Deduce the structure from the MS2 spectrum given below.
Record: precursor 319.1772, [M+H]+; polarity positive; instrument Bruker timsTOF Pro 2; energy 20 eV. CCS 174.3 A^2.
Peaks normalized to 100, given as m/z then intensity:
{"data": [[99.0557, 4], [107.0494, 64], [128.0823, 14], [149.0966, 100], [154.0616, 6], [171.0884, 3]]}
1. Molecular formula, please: C16H22N4O3
2. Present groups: urea; benzene ring
3. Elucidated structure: Cc1noc(CCNC(=O)NCc2ccccc2OC(C)C)n1
